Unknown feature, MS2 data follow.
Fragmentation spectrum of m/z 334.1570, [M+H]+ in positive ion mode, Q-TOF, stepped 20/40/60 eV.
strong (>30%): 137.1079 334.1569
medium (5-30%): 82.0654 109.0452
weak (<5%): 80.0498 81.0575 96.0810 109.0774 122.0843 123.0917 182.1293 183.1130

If [M+H]+ is correct, the neutral compound is 334.1570 - 1.0073 = 333.1497 Da.
Accurate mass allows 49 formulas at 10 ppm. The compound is C17H20FN3O3 (+2.6 ppm, 9 rings plus double bonds).
Reading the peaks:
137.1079 C8H13N2+, loss of C9H8FNO3
109.0452 C7H6F+, loss of C10H15N3O3; fluorobenzyl
Rough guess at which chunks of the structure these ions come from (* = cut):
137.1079 *C(C)c1c(C)nn(C)c1C
109.0452 *C(*)c1ccccc1F
Conclusion: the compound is Cc1nn(C)c(C)c1C(C)C(=O)NC(C(=O)O)c1ccccc1F, formula C17H20FN3O3.
